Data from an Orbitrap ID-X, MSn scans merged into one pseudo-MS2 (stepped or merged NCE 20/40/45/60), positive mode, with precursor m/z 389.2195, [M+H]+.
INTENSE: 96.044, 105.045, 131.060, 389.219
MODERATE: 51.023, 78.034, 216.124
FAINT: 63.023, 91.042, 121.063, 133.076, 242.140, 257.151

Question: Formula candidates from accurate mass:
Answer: C21H24N8 (-0.4 ppm), C14H34Cl2N6O2 (+0.5 ppm), C15H31F3N4O2S (+0.6 ppm), C11H33N8O3PS (-3.0 ppm), C10H26F2N10O4 (+4.0 ppm); 33 CHNOPSFCl formulas within 5 ppm
Question: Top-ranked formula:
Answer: C21H24N8
Question: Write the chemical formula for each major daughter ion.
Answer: 216.124 C11H14N5+; 131.060 C8H7N2+; 105.045 C6H5N2+; 78.034 C5H4N+; 51.023 C4H3+
Question: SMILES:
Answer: Cc1cc(C)n(-c2cc(N3CCN(Cc4cn5ccccc5n4)CC3)ncn2)n1
